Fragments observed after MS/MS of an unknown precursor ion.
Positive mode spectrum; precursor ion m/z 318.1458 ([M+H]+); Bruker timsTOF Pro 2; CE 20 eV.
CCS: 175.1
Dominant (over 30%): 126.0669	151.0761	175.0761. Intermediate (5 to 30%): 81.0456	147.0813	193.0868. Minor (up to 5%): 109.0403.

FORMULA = C16H19N3O4
SMILES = COc1cccc(C(C)(CC(=O)O)NC(=O)Cn2cccn2)c1
